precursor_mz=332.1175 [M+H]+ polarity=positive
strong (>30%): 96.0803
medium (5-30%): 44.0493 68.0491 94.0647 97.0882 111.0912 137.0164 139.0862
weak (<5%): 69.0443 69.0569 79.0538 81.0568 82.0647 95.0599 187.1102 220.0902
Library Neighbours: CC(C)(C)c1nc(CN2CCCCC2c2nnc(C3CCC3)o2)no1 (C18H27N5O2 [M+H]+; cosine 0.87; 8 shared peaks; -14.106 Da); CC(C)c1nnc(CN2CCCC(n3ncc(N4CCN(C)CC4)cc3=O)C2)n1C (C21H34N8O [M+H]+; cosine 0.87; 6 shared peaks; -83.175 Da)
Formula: C15H17N5O2S
Fragments: 139.0862 C7H11N2O+, 137.0164 C6H5N2S+, 111.0912 C6H11N2+, 97.0882 C6H11N+, 96.0803 C6H10N+, 94.0647 C6H8N+, 68.0491 C4H6N+, 44.0493 C2H6N+
Smiles: Cc1noc(C2CCCCN2Cc2nc(-c3cccs3)no2)n1
Name: 2-(3-METHYL-1,2,4-OXADIAZOL-5-YL)-1-{[3-(THIOPHEN-2-YL)-1,2,4-OXADIAZOL-5-YL]METHYL}PIPERIDINE
Instrument: Orbitrap ID-X
Collision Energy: 60% (normalized)
